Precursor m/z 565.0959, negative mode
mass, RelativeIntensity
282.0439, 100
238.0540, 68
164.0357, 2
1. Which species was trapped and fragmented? [2M-H]-
2. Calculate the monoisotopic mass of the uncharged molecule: 283.0514
3. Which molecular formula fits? C12H13NO5S
4. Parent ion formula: C24H25N2O10S2-
5. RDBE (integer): 7
6. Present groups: carboxylic acid; amide; sulfone; benzene ring
7. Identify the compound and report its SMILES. O=C(O)c1ccc(C(=O)NC2CCS(=O)(=O)C2)cc1
8. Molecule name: 4-[(1,1-dioxo-1lambda6-thiolan-3-yl)carbamoyl]benzoic acid
9. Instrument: Bruker timsTOF Pro 2
10. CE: 40 eV
11. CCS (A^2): 226.2
